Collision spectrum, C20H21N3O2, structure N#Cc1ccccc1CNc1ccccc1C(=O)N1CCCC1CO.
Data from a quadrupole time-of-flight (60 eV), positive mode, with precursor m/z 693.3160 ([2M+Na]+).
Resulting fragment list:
358.1534:100[C20H21N3NaO2+] 235.0870:8[C15H11N2O+] 241.0955:3[C12H14N2NaO2+] 122.0570:2[C5H9NNaO+]
CCS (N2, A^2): 257.3
